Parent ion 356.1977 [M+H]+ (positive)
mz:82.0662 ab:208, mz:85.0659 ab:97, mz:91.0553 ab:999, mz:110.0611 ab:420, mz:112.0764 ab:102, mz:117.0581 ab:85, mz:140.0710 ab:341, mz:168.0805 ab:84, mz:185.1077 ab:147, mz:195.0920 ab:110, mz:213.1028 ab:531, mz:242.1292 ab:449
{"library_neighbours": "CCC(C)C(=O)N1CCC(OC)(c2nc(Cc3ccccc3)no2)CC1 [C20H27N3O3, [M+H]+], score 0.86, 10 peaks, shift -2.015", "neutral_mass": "355.1896", "candidate_formulas": "C20H25N3O3 (+2.3 ppm), C14H27F2N3O5 (-4.1 ppm), C13H30FN5OS2 (+8.0 ppm), C16H21N9O (+9.9 ppm); 43 CHNOPSFCl formulas within 10 ppm", "formula": "C20H25N3O3", "fragments": "242.1292 C14H16N3O+, 213.1028 C13H13N2O+, 140.0710 C7H10NO2+, 110.0611 C6H8NO+, 91.0553 C7H7+", "smiles": "C1(OC)(c2nc(Cc3ccccc3)no2)CCN(C(=O)CC2CC2)CC1", "instrument": "Bruker timsTOF Pro 2", "collision_energy": "40 eV", "ccs": "186.3"}
